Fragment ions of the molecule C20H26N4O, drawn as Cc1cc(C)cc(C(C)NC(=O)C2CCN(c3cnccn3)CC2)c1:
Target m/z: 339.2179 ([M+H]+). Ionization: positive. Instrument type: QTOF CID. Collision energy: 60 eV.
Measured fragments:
91.0546 : 39.0 C7H7+
105.0704 : 81.8 C8H9+
108.0561 : 17.9 C5H6N3+
115.0547 : 30.4 C9H7+
117.0707 : 33.7 C9H9+
118.0780 : 25.5 C9H10+
131.0862 : 45.0 C10H11+
133.1019 : 100.0 C10H13+
